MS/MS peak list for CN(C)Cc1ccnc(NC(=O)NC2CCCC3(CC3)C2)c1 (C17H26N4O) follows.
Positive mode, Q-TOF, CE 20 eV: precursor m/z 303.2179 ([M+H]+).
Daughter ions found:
67.054 (2, C5H7+), 109.102 (23, C8H13+), 126.129 (3, C8H16N+), 152.119 (30, C8H14N3+), 178.098 (32, C9H12N3O+), 195.125 (72, C9H15N4O+), 303.219 (100, C17H27N4O+)
